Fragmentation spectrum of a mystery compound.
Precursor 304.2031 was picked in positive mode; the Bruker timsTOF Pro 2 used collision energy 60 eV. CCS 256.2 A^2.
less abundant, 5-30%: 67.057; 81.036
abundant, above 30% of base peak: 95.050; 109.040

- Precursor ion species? [M+H]+
- What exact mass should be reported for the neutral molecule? 303.1947
- Looking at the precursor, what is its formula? C17H26N3O2+
- Fragment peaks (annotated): 109.040 C5H5N2O+, 95.050 C6H7O+
- What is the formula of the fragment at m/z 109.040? C5H5N2O+
- The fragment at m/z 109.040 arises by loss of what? C12H21NO
- Composition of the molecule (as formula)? C17H25N3O2
- RDBE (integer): 7
- Predicted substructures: amide; furan; pyrazole
- Any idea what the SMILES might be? CCC(CC)n1nc(C(=O)N(C)Cc2ccoc2C)cc1C
- What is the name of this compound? N,5-dimethyl-N-[(2-methylfuran-3-yl)methyl]-1-(pentan-3-yl)-1H-pyrazole-3-carboxamide
